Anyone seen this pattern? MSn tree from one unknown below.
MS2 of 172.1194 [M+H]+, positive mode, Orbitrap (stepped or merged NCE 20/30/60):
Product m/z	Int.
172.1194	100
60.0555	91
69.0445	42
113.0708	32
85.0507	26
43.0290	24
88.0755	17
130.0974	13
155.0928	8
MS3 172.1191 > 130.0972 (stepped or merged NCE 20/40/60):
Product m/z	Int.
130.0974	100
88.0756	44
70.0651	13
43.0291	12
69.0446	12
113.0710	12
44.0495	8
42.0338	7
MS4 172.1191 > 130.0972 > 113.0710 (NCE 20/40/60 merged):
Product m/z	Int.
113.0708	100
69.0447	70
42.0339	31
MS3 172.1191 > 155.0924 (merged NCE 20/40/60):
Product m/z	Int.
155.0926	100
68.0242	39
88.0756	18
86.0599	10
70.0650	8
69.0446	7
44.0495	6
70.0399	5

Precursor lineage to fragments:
C6H14N5O+ -(CH2N2)-> C5H12N3O+ -(H3N)-> C5H9N2O+
C6H14N5O+ -(H3N)-> C6H11N4O+
Question: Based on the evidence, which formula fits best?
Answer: C6H13N5O
Question: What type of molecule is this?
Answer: Guanidines
Question: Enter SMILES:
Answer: N=C(N=C(N)N)N1CCOCC1
